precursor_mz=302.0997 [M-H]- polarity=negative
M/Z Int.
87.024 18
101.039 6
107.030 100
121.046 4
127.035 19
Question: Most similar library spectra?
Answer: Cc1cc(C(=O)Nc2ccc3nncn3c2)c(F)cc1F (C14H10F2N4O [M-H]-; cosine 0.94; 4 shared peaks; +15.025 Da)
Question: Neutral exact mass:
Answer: 303.1071
Question: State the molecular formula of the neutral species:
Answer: C17H15F2NO2
Question: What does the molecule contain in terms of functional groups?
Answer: amide, benzene ring
Question: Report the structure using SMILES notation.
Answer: O=C(NC1(c2ccccc2)COC1)c1ccc(C(F)F)cc1
Question: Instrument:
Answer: Bruker timsTOF Pro 2
Question: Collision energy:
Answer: 60 eV
Question: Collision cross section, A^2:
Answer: 182.4
